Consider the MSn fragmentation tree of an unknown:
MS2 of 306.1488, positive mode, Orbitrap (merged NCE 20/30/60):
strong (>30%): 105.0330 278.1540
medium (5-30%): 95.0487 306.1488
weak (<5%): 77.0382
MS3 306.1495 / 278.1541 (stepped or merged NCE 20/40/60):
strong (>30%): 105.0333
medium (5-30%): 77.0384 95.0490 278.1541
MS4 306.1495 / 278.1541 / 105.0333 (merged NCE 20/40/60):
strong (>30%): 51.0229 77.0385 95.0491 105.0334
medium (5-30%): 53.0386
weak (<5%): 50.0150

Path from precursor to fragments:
C20H20NO2+, minus CO gives C19H20NO+, minus C12H15N gives C7H5O+
- Ionized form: [M+H-H2O]+
- From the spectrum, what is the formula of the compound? C20H21NO3
- Output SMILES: O=C(OC1(C(=O)Nc2ccccc2)CCCCC1)c1ccccc1
